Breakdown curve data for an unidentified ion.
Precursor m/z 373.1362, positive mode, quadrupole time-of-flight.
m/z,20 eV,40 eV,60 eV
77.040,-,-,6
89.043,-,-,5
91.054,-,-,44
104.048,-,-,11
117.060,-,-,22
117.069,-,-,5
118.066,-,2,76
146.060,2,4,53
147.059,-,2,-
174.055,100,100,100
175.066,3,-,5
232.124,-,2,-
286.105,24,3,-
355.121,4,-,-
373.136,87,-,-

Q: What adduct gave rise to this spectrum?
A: [M+H]+
Q: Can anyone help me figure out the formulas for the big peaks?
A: 286.105 C17H14F2NO+; 174.055 C10H8NO2+; 146.060 C9H8NO+; 118.066 C8H8N+; 104.048 C7H6N+; 91.054 C7H7+
Q: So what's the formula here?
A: C20H18F2N2O3
Q: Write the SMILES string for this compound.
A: O=C1CCc2cc(C(=O)N3CCOC(c4ccc(F)cc4F)C3)ccc2N1
